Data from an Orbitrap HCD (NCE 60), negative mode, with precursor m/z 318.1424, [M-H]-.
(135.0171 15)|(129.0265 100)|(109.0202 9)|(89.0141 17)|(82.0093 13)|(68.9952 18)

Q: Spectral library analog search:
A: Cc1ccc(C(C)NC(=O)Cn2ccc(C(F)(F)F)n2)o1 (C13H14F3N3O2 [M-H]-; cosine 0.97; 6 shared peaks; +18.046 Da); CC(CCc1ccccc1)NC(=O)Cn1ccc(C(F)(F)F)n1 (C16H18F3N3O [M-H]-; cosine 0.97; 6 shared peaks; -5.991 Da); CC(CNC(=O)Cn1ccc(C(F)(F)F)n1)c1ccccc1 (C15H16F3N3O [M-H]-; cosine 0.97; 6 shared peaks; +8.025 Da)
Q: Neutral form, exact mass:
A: 319.1508
Q: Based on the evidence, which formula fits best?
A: C14H20F3N3O2
Q: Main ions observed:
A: 135.0171 C4H2F3N2-, 129.0265 C5H3F2N2-, 109.0202 C5H2FN2-, 89.0141 C5HN2-, 68.9952 CF3-
Q: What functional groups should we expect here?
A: amide, pyrazole, trifluoromethyl
Q: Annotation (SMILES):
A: CC1(C)CC(NC(=O)Cn2ccc(C(F)(F)F)n2)C(C)(C)O1
